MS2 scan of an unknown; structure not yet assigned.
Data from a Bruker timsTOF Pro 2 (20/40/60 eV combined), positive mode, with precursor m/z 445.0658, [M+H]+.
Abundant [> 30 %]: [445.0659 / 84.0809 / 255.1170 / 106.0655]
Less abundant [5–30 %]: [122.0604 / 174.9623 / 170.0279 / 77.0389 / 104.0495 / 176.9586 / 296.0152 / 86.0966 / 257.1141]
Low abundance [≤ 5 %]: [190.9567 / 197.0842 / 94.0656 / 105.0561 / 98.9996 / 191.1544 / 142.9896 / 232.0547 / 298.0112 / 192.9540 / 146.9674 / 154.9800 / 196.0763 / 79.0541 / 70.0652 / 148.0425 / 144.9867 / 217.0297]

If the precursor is [M+H]+, then M = 445.0658 - 1.0073 = 444.0585 Da.
Accurate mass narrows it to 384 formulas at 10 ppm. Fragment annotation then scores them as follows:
C13H18F2N4O7S2 +0.1 ppm, 99%
C17H13FN8O2S2 -0.4 ppm, 99%
C17H19ClFN4O3PS -0.6 ppm, 100%
C18H19Cl2FN4O2S -1.0 ppm, 100%
C18H21ClN2O5S2 +1.1 ppm, 100%
Product-ion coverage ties C18H21ClN2O5S2 with C18H19Cl2FN4O2S; formula assigned as C18H21ClN2O5S2 (+1.1 ppm, RDBE 9).
Here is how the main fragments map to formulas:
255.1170 C12H19N2O2S+, loss of C6H3ClO3S
174.9623 C6H4ClO2S+, loss of C12H18N2O3S
170.0279 C7H8NO2S+, loss of C11H14ClNO3S
106.0655 C7H8N+, loss of C11H14ClNO5S2
104.0495 C7H6N+, loss of C11H16ClNO5S2
84.0809 C5H10N+, loss of C13H12ClNO5S2; tetrahydropyridinium (piperidine type)
77.0389 C6H5+, loss of C12H17ClN2O5S2; phenyl
Annotation: Cc1ccc(S(=O)(=O)N2CCCCC2)cc1NS(=O)(=O)c1cccc(Cl)c1O, C18H21ClN2O5S2
